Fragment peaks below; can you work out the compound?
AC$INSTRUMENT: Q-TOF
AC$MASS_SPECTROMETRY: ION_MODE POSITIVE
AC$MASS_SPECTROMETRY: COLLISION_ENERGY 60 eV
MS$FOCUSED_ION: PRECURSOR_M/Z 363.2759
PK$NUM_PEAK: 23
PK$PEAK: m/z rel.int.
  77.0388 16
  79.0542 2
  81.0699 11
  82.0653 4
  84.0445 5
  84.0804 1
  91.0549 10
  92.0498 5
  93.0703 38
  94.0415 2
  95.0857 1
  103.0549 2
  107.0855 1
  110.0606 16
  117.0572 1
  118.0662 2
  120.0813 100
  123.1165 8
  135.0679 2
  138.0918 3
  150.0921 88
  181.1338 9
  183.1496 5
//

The [M+H]+ assignment implies a neutral mass of 363.2759 - 1.0073 = 362.2686 Da.
Of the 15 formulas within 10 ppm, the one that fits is C20H34N4O2 (+1.2 ppm, RDBE 6).
Product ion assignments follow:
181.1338 C10H17N2O+, loss of C10H18N2O
150.0921 C9H12NO+, loss of C11H23N3O
123.1165 C9H15+, loss of C11H20N4O2
120.0813 C8H10N+, loss of C12H25N3O2
110.0606 C6H8NO+, loss of C14H27N3O
93.0703 C7H9+, loss of C13H26N4O2
92.0498 C6H6N+, loss of C14H29N3O2
91.0549 C7H7+, loss of C13H28N4O2
81.0699 C6H9+, loss of C14H26N4O2
In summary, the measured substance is COc1c(C)cnc(CN(C)C(=O)NC2CC(C)(C)NC(C)(C)C2)c1C, of composition C20H34N4O2.
